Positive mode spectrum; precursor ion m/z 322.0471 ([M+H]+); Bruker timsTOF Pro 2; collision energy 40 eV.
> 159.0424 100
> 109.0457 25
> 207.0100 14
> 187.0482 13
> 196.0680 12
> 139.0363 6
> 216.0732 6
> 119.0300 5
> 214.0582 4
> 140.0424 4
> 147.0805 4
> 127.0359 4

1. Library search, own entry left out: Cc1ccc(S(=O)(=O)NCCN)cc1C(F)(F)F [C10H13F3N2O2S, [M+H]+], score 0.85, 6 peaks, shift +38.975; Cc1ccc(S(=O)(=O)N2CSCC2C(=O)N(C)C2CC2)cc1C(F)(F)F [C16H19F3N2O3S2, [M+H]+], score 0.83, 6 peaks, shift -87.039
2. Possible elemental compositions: C11H10F3N3O3S (+1.0 ppm), C16H13ClFNOS (+2.4 ppm), C15H8N5O2P (-5.4 ppm), C9H18ClFNO4PS (+9.8 ppm); 83 CHNOPSFCl formulas within 10 ppm
3. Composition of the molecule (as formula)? C11H10F3N3O3S
4. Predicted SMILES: Cc1nc(NS(=O)(=O)c2ccc(C)c(C(F)(F)F)c2)no1
